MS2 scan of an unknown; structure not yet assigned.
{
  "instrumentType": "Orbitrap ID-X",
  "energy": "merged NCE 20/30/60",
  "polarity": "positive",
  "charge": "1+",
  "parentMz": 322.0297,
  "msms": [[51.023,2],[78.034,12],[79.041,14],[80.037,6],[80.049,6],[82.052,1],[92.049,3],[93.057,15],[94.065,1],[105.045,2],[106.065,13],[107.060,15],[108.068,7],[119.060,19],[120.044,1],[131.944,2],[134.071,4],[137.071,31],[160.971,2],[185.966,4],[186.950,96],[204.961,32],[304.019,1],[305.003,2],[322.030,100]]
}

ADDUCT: [M+H]+
NEUTRAL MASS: 321.0225
FRAGMENTS: 186.950 C5H4BrN2O+, 119.060 C7H7N2+, 107.060 C6H7N2+, 79.041 C5H5N+, 78.034 C5H4N+
FORMULA: C12H12BrN5O
SMILES: CC(=NNC(=O)c1nn(C)cc1Br)c1ccncc1
NAME: 4-bromo-1-methyl-N'-[1-(4-pyridinyl)ethylidene]-1H-pyrazole-3-carbohydrazide
